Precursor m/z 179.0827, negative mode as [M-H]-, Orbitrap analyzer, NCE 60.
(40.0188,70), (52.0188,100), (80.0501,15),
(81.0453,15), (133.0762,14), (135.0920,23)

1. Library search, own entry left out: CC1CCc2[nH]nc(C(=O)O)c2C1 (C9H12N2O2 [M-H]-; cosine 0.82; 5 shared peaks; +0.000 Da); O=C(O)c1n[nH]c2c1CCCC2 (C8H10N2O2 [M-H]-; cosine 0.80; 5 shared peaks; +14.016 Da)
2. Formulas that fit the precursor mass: C9H12N2O2 (+0.5 ppm)
3. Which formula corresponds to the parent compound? C9H12N2O2
4. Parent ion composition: C9H11N2O2-
5. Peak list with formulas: 81.0453 C4H5N2-
6. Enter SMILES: O=C(O)c1n[nH]c2c1CCCCC2
